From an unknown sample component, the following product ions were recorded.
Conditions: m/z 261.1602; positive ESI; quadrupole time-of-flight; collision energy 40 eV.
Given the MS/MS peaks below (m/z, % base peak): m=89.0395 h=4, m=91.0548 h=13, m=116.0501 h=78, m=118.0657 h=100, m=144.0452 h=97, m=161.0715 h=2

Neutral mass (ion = [M+H]+): 261.1602 - 1.0073 = 260.1529 Da.
My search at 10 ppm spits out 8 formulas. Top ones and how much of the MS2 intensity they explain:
C8H20N8S -0.9 ppm, 5%
C15H20N2O2 +1.7 ppm, 100%
C10H21ClN6 +5.0 ppm, 34%
C8H17FN8O +7.6 ppm, 38%
Top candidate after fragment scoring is C15H20N2O2 at +1.7 ppm with RDBE 7.
The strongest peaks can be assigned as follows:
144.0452 C9H6NO+, loss of C6H15NO
118.0657 C8H8N+, loss of C7H13NO2
116.0501 C8H6N+, loss of C7H15NO2
Parts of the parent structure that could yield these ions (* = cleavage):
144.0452 *C(=O)c1ccc2[nH]ccc2c1
118.0657 *c1ccc2[nH]ccc2c1
116.0501 *c1ccc2[nH]ccc2c1
The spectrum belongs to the C15H20N2O2 compound CC(C)C(C)(CO)NC(=O)c1ccc2[nH]ccc2c1.
